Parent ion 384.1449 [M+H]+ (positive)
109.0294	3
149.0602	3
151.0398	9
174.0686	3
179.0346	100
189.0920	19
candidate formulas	C21H21NO6 (+1.9 ppm), C12H26N5O5PS (-4.2 ppm), C17H23FN3O4P (-8.9 ppm); 100 CHNOPSFCl formulas within 10 ppm
formula	C21H21NO6
fragments	189.0920 C12H13O2+; 179.0346 C9H7O4+; 174.0686 C11H10O2+; 151.0398 C8H7O3+; 109.0294 C6H5O2+
rdbe	12
smiles	O=C(O)COc1cccc(C(=O)N2CCCC2c2cccc3c2OCCO3)c1
instrument	Bruker timsTOF Pro 2
collision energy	40 eV
ccs	182.5
